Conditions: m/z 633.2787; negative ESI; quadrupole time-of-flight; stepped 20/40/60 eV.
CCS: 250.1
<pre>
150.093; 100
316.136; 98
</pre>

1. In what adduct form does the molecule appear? [2M-H]-
2. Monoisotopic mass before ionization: 317.1427
3. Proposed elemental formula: C18H20FNO3
4. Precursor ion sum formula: C36H39F2N2O6-
5. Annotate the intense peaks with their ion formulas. 150.093 C9H12NO-
6. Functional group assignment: carboxylic acid, amide, benzene ring, aryl fluoride
7. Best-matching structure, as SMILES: O=C(O)C(CNC(=O)C1CC2C=CC1CC2)c1ccc(F)cc1
